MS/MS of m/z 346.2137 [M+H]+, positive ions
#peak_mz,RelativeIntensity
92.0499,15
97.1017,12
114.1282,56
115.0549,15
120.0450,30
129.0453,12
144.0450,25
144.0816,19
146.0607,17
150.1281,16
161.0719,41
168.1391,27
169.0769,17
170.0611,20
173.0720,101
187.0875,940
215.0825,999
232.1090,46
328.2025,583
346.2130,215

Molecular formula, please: C19H27N3O3
Fragment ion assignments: 328.2025 C19H26N3O2+; 232.1090 C12H14N3O2+; 215.0825 C12H11N2O2+; 187.0875 C11H11N2O+; 173.0720 C10H9N2O+; 161.0719 C9H9N2O+; 114.1282 C7H16N+
Translate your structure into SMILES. CCC(C)C(C)(O)CNC(=O)CCCc1nc2ccccc2c(=O)[nH]1
Record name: N-(2-hydroxy-2,3-dimethylpentyl)-4-(4-oxo-3,4-dihydroquinazolin-2-yl)butanamide
Which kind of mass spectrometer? Bruker timsTOF Pro 2
Which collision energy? stepped 20/40/60 eV
